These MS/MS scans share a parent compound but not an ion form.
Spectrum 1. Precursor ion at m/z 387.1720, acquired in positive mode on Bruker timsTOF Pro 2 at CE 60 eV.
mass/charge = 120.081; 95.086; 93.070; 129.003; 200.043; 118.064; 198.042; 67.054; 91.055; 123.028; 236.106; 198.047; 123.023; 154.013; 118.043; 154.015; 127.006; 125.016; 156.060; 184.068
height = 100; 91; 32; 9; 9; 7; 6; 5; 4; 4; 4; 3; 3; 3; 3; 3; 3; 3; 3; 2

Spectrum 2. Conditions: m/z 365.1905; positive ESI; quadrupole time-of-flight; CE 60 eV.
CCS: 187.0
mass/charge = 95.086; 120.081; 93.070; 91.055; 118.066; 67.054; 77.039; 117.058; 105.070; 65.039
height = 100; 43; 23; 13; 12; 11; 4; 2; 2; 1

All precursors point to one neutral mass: 364.1828 from 387.1720 as [M+Na]+, 364.1832 from 365.1905 as [M+H]+.
formula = C19H28N2O3S
fragments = from the [M+H]+ precursor, 120.081 C8H10N+, 118.066 C8H8N+, 95.086 C7H11+, 93.070 C7H9+, 91.055 C7H7+
smiles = CC(C)NS(=O)(=O)Cc1ccccc1CNC(=O)C1CC2CCC1C2
